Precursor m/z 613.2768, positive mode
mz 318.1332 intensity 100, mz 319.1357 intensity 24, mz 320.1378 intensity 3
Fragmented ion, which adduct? [2M+Na]+. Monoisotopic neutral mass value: 295.1433. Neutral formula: C16H17N5O. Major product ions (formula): 318.1332 C16H17N5NaO+. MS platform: Bruker timsTOF Pro 2. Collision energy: stepped 20/40/60 eV. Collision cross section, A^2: 237.0.
